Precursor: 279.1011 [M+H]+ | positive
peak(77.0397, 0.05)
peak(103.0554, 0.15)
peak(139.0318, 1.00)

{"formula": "C13H15ClN4O", "groups": "amide, benzene ring, aryl chloride", "smiles": "Cc1cc(Cl)ccc1Cn1cc(C(=O)N(C)C)nn1", "instrument": "Bruker timsTOF Pro 2", "collision_energy": "40 eV", "ccs": "164.4"}
